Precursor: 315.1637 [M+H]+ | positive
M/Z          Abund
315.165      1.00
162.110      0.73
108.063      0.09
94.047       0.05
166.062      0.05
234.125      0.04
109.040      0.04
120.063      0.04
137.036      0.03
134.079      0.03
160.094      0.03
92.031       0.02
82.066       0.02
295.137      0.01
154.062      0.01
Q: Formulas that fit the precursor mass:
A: C15H24FN2O2P (+1.5 ppm), C9H26N6O2S2 (+1.8 ppm), C14H20F2N4O2 (+3.2 ppm), C12H26O9 (-4.0 ppm); 32 CHNOPSFCl formulas within 10 ppm
Q: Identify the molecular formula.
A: C14H20F2N4O2
Q: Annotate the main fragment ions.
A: 162.110 C8H14F2N+; 108.063 C4H8F2N+; 94.047 C3H6F2N+
Q: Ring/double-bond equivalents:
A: 6
Q: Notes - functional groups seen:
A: amide, methoxy, tertiary amine, piperidine, pyrimidine
Q: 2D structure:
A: COc1cc(C(=O)NCC2CCN(CC(F)F)CC2)ncn1
Q: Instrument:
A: Bruker timsTOF Pro 2
Q: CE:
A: stepped 20/40/60 eV
Q: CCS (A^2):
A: 170.6
